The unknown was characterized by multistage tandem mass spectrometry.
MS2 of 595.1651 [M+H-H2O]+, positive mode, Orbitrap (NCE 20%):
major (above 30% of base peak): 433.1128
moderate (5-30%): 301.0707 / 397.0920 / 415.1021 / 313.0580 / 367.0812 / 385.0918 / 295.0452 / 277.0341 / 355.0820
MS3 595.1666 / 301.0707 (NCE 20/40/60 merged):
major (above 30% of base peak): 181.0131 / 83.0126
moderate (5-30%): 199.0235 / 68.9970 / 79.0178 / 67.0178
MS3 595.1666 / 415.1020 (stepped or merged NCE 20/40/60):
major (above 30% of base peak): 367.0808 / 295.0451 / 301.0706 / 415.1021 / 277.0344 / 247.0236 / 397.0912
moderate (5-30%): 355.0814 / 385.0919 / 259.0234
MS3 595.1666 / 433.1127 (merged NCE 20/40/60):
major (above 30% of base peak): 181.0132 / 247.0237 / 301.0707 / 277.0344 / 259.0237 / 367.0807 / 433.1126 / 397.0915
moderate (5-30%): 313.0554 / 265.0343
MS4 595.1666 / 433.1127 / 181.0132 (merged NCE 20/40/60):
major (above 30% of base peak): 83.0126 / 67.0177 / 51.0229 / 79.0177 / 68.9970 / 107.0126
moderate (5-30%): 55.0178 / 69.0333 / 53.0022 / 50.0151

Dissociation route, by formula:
C27H31O15+, minus C11H18O9 gives C16H13O6+
C27H31O15+, minus C6H12O6 gives C21H19O9+
C27H31O15+, minus C6H10O5 gives C21H21O10+, minus C13H16O5 gives C8H5O5+
From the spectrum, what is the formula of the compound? C27H32O16
Compound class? Organooxygen compounds / Carbohydrates and carbohydrate conjugates
Putative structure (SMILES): c1cc(C=CC(O)=C2C(=O)C(O)(C3OC(CO)C(O)C(O)C3O)C(=O)C(C3OC(CO)C(O)C(O)C3O)=C2O)ccc1O
Name: Hydroxysafflor Yellow A
Usual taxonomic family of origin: Asteraceae
